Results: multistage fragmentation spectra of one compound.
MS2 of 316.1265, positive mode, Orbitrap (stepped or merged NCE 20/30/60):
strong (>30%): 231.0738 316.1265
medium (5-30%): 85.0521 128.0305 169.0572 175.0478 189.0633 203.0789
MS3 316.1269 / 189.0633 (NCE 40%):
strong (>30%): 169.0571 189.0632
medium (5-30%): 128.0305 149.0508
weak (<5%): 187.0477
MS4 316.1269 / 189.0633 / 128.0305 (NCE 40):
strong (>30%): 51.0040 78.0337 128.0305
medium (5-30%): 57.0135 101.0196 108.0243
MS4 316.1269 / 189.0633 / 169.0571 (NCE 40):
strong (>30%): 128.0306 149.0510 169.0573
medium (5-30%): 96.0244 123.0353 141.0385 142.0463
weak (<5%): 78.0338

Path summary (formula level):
C14H17F3N3O2+, minus C6H9NO2 gives C8H8F3N2+, minus C2H4FN gives C6H4F2N+
C14H17F3N3O2+, minus C6H9NO2 gives C8H8F3N2+, minus FH gives C8H7F2N2+
Which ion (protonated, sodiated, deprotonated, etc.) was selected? [M+H]+
Anyone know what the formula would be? C14H16F3N3O2
Proposed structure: O=C(NC1CC1)C1CN(c2ncccc2C(F)(F)F)CCO1
